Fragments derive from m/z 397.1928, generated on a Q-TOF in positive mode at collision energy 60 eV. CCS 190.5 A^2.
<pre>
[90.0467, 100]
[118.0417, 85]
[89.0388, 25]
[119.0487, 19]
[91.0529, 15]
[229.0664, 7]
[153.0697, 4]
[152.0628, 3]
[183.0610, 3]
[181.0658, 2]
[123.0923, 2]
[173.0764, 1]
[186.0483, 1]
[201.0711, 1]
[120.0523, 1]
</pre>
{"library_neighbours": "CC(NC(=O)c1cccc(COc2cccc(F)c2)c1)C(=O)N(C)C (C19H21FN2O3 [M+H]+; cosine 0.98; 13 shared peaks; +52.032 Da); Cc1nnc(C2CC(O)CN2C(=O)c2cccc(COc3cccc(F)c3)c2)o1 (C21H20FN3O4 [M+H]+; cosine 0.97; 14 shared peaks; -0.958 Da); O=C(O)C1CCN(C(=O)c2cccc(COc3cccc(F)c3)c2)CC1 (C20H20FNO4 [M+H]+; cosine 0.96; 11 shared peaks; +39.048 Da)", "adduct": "[M+H]+", "neutral_mass": "396.1849", "formula": "C23H25FN2O3", "fragments": "118.0417 C8H6O+, 90.0467 C7H6+, 89.0388 C7H5+", "smiles": "O=C(c1cccc(COc2cccc(F)c2)c1)N1CCC(N2CCCC2=O)CC1"}
